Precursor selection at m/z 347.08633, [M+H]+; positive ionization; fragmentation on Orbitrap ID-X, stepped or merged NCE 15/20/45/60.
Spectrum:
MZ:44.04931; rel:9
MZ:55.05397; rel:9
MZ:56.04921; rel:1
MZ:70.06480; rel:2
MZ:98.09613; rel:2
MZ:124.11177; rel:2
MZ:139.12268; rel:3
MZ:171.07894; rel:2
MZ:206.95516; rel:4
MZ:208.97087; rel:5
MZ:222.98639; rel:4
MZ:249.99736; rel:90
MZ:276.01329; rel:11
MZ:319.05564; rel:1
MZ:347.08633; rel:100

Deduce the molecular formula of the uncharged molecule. C16H19BrN4
What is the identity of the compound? 6-bromo-4-(4-cyclobutylpiperazin-1-yl)quinazoline
Structure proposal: Brc1ccc2ncnc(N3CCN(C4CCC4)CC3)c2c1
